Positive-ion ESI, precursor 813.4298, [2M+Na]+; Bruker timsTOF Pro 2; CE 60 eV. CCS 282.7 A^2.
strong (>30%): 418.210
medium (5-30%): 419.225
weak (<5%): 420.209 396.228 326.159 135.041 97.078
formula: C23H29N3O3
precursor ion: C46H58N6NaO6+
smiles: CC(c1ccccc1)N(C)C(=O)CN1CCN(Cc2ccc3c(c2)OCO3)CC1
name: 2-{4-[(1,3-dioxaindan-5-yl)methyl]piperazin-1-yl}-N-methyl-N-(1-phenylethyl)acetamide
